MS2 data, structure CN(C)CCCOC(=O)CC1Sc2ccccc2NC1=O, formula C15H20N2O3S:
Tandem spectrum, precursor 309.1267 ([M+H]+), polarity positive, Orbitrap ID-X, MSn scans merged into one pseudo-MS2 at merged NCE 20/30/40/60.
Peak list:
86.0963 | 1000 "C5H12N+"; 309.1272 | 855 "C15H21N2O3S+"; 58.0650 | 700 "C3H8N+"; 136.0215 | 350 "C7H6NS+"; 164.0164 | 345 "C8H6NOS+"; 104.1069 | 250 "C5H14NO+"; 206.0272 | 136 "C10H8NO2S+"; 109.0106 | 122 "C6H5S+"; 264.0690 | 103 "C13H14NO3S+"; 65.0385 | 57 "C5H5+"; 188.0165 | 48 "C10H6NOS+"; 46.0651 | 34 "C2H8N+"; 44.9794 | 33 "CHS+"; 77.0385 | 29 "C6H5+"
